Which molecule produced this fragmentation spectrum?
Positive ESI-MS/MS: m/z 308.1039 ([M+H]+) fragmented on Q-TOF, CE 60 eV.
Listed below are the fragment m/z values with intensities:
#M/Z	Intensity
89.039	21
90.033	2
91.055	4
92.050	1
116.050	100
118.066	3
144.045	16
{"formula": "C17H13N3O3", "smiles": "Cn1c(=O)oc2cc(NC(=O)c3ccc4cc[nH]c4c3)ccc21"}
